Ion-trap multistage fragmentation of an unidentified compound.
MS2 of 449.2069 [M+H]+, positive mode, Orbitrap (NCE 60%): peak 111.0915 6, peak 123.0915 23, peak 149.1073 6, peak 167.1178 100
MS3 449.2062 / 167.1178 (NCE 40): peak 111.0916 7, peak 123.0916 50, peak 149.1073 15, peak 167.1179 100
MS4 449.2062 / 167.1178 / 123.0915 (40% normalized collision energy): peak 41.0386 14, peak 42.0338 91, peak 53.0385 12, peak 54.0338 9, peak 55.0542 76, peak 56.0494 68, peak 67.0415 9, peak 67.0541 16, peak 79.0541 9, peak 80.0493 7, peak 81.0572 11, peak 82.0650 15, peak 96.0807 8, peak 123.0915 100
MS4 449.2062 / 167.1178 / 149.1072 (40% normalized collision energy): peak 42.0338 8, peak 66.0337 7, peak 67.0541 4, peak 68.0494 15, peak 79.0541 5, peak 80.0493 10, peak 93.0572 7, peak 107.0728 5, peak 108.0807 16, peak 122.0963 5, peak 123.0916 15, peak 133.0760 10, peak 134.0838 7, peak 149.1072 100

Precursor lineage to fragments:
C26H29N2O5+, minus C17H14O4 gives C9H15N2O+, minus C2H4O gives C7H11N2+
C26H29N2O5+, minus C17H14O4 gives C9H15N2O+, minus H2O gives C9H13N2+
{"formula": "C26H28N2O5", "smiles": "Cc1cc(C)cc(Oc2coc3cc(OCC(O)Cn4nc(C)c(C)c4C)ccc3c2=O)c1"}
